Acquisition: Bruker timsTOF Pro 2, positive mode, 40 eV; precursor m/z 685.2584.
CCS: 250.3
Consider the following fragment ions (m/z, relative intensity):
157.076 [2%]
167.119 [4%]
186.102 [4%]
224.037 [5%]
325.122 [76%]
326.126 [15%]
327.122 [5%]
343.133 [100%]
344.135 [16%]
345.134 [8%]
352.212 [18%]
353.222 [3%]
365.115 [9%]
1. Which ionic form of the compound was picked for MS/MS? [2M+H]+
2. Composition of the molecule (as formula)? C15H22N2O5S
3. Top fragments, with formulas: 224.037 C10H10NO3S+
4. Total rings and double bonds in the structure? 6
5. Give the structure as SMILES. C=CCNS(=O)(=O)c1cccc(C(=O)NCC(C)(CO)CO)c1
